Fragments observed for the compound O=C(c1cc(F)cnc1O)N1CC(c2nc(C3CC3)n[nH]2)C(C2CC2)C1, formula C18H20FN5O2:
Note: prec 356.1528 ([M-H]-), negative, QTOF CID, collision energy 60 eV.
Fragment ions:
large [30-100%]: 174.103 217.145. medium [5-30%]: 112.021 121.065 134.072 147.080 158.072 172.087.
Collision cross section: 187.6
